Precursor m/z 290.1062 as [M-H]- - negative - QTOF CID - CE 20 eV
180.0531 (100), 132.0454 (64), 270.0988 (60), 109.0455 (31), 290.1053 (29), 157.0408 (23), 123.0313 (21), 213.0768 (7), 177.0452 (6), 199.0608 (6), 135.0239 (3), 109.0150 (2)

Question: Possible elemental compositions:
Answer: C13H14FN5O2 (+1.1 ppm), C16H13N5O (+5.0 ppm), C13H23ClNO2P (-6.9 ppm); 29 CHNOPSFCl formulas within 10 ppm
Question: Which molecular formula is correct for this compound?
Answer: C13H14FN5O2
Question: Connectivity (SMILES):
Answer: CNC(=O)Cn1cnc(NC(=O)Cc2ccccc2F)n1
